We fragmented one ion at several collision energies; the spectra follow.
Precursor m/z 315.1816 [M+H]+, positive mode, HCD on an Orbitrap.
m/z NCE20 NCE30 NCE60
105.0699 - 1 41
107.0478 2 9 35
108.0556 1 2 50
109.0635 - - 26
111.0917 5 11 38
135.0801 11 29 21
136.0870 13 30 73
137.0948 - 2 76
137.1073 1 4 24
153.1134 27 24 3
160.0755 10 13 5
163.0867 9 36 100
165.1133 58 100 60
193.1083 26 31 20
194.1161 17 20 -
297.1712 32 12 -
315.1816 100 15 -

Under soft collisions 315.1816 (C17H23N4O2+) leads; under hard collisions 163.0867 (C9H11N2O+) leads.
Annotate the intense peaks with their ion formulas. 297.1712 C17H21N4O+, 194.1161 C9H14N4O+, 193.1083 C9H13N4O+, 165.1133 C8H13N4+, 163.0867 C9H11N2O+, 160.0755 C10H10NO+, 153.1134 C7H13N4+, 137.0948 C7H11N3+. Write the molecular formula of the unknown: C17H22N4O2. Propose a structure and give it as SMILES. CCn1cc(C=NNC(=O)COc2cccc(C)c2C)c(C)n1. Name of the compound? 2-(2,3-dimethylphenoxy)-N'-[(E)-(1-ethyl-3-methyl-1H-pyrazol-4-yl)methylidene]acetohydrazide.
